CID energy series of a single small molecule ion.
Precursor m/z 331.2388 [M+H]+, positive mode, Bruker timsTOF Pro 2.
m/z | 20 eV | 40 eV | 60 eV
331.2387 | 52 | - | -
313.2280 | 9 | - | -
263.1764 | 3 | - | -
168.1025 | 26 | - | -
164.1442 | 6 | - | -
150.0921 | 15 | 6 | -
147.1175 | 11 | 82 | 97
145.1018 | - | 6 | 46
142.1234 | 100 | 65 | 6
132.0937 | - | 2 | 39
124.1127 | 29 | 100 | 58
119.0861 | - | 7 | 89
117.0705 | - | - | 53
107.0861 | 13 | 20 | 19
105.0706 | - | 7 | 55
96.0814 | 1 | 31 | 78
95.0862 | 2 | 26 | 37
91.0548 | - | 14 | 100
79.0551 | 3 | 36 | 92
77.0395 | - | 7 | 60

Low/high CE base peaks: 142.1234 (C8H16NO+) / 91.0548 (C7H7+).
Assign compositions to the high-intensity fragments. 168.1025 C9H14NO2+; 150.0921 C9H12NO+; 147.1175 C11H15+; 145.1018 C11H13+; 142.1234 C8H16NO+; 132.0937 C10H12+; 124.1127 C8H14N+; 119.0861 C9H11+
Which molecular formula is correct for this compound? C20H30N2O2
Which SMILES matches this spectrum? C1CC(O)CC2(CCC2)N1C(=O)NCCc1c(C)cc(C)cc1C
Assigned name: 8-hydroxy-N-[2-(2,4,6-trimethylphenyl)ethyl]-5-azaspiro[3.5]nonane-5-carboxamide
